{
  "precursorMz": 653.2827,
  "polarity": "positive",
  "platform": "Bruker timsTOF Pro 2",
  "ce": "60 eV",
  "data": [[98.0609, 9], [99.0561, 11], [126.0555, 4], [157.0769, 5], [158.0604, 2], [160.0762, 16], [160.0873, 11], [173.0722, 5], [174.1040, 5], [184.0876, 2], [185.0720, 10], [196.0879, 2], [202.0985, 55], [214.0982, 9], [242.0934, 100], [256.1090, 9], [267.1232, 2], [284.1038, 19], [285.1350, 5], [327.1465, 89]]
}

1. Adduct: [2M+H]+
2. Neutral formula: C17H18N4O3
3. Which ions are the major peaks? 327.1465 C17H19N4O3+, 242.0934 C13H12N3O2+, 202.0985 C11H12N3O+
4. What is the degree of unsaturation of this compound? 11
5. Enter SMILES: o1nc(C2CC(=O)N(c3ccccc3)C2)nc1C1CC(=O)N(C)C1
6. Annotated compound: 4-[5-(1-methyl-5-oxopyrrolidin-3-yl)-1,2,4-oxadiazol-3-yl]-1-phenylpyrrolidin-2-one
